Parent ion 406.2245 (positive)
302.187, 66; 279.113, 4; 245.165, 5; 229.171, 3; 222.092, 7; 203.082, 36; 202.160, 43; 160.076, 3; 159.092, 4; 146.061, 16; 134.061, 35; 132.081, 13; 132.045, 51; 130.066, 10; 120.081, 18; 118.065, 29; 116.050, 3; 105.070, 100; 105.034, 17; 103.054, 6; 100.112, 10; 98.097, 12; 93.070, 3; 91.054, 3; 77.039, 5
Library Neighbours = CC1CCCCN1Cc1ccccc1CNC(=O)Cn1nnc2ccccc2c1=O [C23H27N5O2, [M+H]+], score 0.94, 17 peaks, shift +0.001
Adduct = [M+H]+
Neutral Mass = 405.2165
Formula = C23H27N5O2
Precursor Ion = C23H28N5O2+
Smiles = CC1CCCN(Cc2ccccc2CNC(=O)Cn2nnc3ccccc3c2=O)C1
Instrument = Bruker timsTOF Pro 2
Collision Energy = 40 eV
Ccs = 191.9
